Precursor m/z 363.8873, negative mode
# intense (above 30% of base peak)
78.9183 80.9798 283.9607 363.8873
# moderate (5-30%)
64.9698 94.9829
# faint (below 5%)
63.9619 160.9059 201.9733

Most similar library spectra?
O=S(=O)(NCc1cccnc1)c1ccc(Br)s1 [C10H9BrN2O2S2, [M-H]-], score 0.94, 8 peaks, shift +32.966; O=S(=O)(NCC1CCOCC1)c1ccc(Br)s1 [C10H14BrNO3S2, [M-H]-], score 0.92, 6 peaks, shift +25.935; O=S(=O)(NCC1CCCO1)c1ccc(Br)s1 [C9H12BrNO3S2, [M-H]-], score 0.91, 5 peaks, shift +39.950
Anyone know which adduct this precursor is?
[M-H]-
Q: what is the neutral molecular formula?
C11H9BrClNO2S2
Signature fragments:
78.9183 = bromide
Top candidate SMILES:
O=S(=O)(NCc1ccc(Cl)cc1)c1ccc(Br)s1
Structure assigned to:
5-bromo-N-(4-chlorobenzyl)-2-thiophenesulfonamide
Which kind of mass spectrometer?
Orbitrap ID-X
Which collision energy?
merged NCE 20/30/45/60
